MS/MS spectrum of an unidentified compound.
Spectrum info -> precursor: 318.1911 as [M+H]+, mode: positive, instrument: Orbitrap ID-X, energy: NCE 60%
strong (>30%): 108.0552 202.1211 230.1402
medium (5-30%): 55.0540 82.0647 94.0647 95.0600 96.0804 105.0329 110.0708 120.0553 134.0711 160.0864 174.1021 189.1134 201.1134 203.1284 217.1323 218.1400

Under [M+H]+, neutral M equals 318.1911 - 1.0073 = 317.1838 Da.
Note: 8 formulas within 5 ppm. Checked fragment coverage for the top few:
C11H23F4N5O -0.2 ppm, 16%
C11H24ClN9 -1.6 ppm, 29%
C14H22F3N5 +3.4 ppm, 33%
C16H23N5O2 -4.3 ppm, 98%
Fragment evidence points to C16H23N5O2; deviation -4.3 ppm, 8 rings plus double bonds.
Product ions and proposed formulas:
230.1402 C12H16N5+, loss of C4H8O2
218.1400 C11H16N5+, loss of C5H8O2
203.1284 C11H15N4+, loss of C5H9NO2
202.1211 C11H14N4+, loss of C5H10NO2
201.1134 C11H13N4+, loss of C5H11NO2
189.1134 C10H13N4+, loss of C6H11NO2
160.0864 C9H10N3+, loss of C7H14N2O2
82.0647 C5H8N+, loss of C11H16N4O2
55.0540 C4H7+, loss of C12H17N5O2
Structural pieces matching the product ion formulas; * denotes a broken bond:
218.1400 *Nc1c(-c2cnn(C)c2)nc2n1CCCC2
203.1284 *c1c(-c2cnn(C)c2)nc2n1CCCC2
202.1211 *c1c(-c2cnn(C)c2)nc2n1CCCC2
201.1134 *c1c(-c2cnn(C)c2)nc2n1CCCC2
We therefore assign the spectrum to CC(C)OCC(=O)Nc1c(-c2cnn(C)c2)nc2n1CCCC2, a compound of formula C16H23N5O2.
